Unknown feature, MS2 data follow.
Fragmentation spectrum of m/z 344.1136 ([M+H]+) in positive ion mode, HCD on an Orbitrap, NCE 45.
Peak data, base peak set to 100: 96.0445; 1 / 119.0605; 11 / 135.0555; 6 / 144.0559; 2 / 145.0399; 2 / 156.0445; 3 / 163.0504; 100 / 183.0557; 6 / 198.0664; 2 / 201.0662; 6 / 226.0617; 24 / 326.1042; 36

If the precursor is [M+H]+, then M = 344.1136 - 1.0073 = 343.1063 Da.
My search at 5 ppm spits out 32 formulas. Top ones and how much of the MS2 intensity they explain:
C11H17N7O4S +0.1 ppm, 84%
C19H13N5O2 -1.8 ppm, 100%
C10H15FN9O2P -2.1 ppm, 100%
Fragment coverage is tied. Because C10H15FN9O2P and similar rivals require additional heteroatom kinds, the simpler C19H13N5O2 is chosen (-1.8 ppm; RDBE 16).
My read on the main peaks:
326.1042 C19H12N5O+, loss of water (H2O)
226.0617 C12H8N3O2+, loss of C7H6N2
183.0557 C11H7N2O+, loss of C8H7N3O
119.0605 C7H7N2+, loss of C12H7N3O2
Final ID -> O=C(Nc1ccc2nc(-c3ccco3)[nH]c2c1)c1cccn2ccnc12 | C19H13N5O2
